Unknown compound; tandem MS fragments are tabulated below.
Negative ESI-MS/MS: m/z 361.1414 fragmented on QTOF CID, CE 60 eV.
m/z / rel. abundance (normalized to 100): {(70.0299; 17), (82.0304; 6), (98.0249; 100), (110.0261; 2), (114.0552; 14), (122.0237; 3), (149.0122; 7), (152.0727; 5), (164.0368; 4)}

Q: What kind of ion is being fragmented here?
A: [M-H]-
Q: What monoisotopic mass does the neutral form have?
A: 362.1478
Q: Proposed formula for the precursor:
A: C18H21N2O6-
Q: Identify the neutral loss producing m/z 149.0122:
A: C11H18NO3
Q: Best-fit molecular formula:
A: C18H22N2O6
Q: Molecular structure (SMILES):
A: COc1ccc(N2CC(C(=O)N3CCC(C(=O)O)C3)CC2=O)cc1OC
